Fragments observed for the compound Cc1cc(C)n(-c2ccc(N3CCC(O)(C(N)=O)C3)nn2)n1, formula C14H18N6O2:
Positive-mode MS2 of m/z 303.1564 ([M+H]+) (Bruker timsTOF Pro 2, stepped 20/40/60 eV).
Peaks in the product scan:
dominant (>30%)	303.1582; 258.1357
intermediate (5-30%)	202.1098; 161.0836
minor (<5%)	242.1409; 230.1406; 217.1098; 146.0812; 134.0722; 133.0665; 132.0621; 106.0427; 97.0769; 79.0298
